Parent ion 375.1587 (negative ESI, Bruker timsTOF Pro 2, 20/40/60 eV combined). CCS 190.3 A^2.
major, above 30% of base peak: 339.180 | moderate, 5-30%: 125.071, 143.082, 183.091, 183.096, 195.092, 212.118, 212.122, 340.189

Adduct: [M+Cl]-
Candidate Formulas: C19H24N4O2 (-1.8 ppm), C12H29FN6S2 (+4.1 ppm), C16H25FN4O3 (-5.2 ppm), C11H25FN6O5 (+6.6 ppm); 36 CHNOPSFCl formulas within 10 ppm
Formula: C19H24N4O2
Rdbe: 10
Smiles: CCNC(=O)CCC(=O)N1CCCC1c1nc(-c2ccccc2)c[nH]1
